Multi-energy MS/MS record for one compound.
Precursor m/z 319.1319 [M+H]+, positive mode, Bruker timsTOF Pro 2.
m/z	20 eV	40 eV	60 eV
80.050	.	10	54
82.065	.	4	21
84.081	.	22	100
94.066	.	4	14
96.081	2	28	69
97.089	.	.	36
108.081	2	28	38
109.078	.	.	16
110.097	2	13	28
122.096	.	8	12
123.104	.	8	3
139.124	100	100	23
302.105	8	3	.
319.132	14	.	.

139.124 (C8H15N2+) is most intense at low collision energy but is overtaken by 84.081 (C5H10N+) at high collision energy.
Question: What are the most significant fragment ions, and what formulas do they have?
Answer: 139.124 C8H15N2+, 122.096 C8H12N+, 110.097 C7H12N+, 109.078 C6H9N2+, 108.081 C7H10N+, 97.089 C6H11N+, 96.081 C6H10N+, 94.066 C6H8N+
Question: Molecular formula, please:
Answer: C16H19ClN4O
Question: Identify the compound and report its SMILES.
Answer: Clc1cccc(-c2noc(CN3CCCC34CCNC4)n2)c1
Question: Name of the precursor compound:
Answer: 1-{[3-(3-chlorophenyl)-1,2,4-oxadiazol-5-yl]methyl}-1,7-diazaspiro[4.4]nonane
